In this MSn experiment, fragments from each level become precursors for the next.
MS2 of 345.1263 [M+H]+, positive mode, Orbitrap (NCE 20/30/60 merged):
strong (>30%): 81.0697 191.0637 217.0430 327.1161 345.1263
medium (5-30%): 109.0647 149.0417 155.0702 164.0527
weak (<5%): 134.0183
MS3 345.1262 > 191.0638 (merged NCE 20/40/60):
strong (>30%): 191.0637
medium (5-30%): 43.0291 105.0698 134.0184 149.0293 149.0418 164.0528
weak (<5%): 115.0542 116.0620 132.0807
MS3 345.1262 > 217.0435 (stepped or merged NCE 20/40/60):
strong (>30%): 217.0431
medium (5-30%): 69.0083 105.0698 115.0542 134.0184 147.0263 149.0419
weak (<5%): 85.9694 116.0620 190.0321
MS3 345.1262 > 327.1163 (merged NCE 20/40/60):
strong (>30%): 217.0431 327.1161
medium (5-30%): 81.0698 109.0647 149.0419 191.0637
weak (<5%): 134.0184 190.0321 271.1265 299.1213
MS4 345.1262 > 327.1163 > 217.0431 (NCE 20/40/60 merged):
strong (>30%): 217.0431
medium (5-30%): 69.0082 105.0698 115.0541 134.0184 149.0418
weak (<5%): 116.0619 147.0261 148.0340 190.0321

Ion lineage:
C18H21N2O3S+ -(C8H10O3)-> C10H11N2S+
C18H21N2O3S+ -(C7H12O2)-> C11H9N2OS+
C18H21N2O3S+ -(H2O)-> C18H19N2O2S+ -(C7H10O)-> C11H9N2OS+
- what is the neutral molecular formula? C18H20N2O3S
- Can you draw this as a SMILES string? Cc1ccc(-c2csc(NC(=O)C3CCCCC3C(=O)O)n2)cc1
